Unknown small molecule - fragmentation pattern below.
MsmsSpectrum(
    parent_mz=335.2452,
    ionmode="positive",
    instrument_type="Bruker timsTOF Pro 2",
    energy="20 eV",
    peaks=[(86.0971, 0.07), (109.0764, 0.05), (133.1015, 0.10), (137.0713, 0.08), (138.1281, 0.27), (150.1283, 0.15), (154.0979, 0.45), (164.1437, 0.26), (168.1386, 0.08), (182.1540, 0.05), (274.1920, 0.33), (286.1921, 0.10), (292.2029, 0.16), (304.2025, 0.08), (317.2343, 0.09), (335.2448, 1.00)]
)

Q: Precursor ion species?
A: [M+H]+
Q: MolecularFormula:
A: C18H30N4O2
Q: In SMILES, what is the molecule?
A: O=C(Cc1ccn(CC)n1)NC1CC2(CC1O)CN(C)C2C(C)C
